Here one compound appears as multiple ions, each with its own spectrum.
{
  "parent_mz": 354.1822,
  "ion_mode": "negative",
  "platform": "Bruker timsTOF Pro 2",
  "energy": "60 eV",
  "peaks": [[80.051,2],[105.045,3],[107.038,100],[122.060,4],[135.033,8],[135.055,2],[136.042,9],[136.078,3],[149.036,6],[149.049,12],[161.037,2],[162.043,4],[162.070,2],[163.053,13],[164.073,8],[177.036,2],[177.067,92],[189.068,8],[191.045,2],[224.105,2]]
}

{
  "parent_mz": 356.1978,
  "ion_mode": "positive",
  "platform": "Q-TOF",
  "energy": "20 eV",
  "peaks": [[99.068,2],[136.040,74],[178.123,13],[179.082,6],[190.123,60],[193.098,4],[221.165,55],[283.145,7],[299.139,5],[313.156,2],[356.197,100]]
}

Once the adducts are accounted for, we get 355.1895 from 354.1822 as [M-H]-, 355.1905 from 356.1978 as [M+H]+.
Which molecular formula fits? C20H25N3O3. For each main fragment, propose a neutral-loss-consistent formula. from the [M-H]- precursor, 177.067 C9H9N2O2-, 163.053 C8H7N2O2-, 149.049 C8H7NO2-, 136.042 C7H6NO2-, 107.038 C6H5NO-. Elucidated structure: c1ccccc1C1C(CN(C)C(=O)c2c[nH]c(=O)cc2C)OCCN1C.
